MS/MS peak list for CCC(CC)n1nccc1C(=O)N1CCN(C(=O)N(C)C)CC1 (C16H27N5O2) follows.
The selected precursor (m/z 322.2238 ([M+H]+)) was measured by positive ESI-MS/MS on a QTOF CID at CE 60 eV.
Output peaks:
72.045:14 95.025:100 113.072:18
CCS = 174.1
